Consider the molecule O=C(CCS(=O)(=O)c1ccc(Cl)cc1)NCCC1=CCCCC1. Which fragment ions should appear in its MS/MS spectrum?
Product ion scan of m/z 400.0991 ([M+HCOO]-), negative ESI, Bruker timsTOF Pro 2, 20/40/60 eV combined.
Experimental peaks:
m/z 354.093=59; 234.105=2; 174.962=100; 111.001=37
